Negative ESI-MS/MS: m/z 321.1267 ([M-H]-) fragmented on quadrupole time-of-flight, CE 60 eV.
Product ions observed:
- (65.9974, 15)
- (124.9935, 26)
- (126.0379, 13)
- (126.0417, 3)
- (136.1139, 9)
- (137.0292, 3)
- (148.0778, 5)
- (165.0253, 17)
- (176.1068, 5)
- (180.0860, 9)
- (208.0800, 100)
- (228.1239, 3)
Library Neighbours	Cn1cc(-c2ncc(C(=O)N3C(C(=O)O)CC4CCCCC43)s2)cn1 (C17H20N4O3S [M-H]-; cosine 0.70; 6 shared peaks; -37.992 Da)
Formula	C16H22N2O3S
Fragments	208.0800 C11H14NOS-, 165.0253 C8H7NOS-, 124.9935 C5H3NOS-
Smiles	O=C(O)C1CC2CCCCC2N1C(=O)c1cnc(CCC)s1
Name	1-(2-propyl-1,3-thiazole-5-carbonyl)-octahydro-1H-indole-2-carboxylic acid
